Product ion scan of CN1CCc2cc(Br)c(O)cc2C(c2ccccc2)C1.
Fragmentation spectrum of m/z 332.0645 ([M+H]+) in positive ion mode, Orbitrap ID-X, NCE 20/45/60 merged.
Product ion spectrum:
332.0645 (100, C17H19BrNO+), 91.0540 (73, C7H7+), 44.0494 (35, C2H6N+), 222.1044 (23, C16H14O+), 144.0569 (16, C10H8O+), 207.0808 (13, C15H11O+), 120.0568 (10, C8H8O+), 105.0697 (9, C8H9+), 198.9756 (8, C8H8BrO+), 131.0490 (6, C9H7O+), 240.0022 (5, C10H11BrNO+), 184.9598 (5, C7H6BrO+), 221.0966 (5, C16H13O+), 58.0649 (4, C3H8N+), 134.0963 (4, C9H12N+), 162.0914 (3, C10H12NO+), 222.9758 (3, C10H8BrO+), 160.0758 (2, C10H10NO+), 210.1046 (2, C15H14O+), 132.0567 (2, C9H8O+)
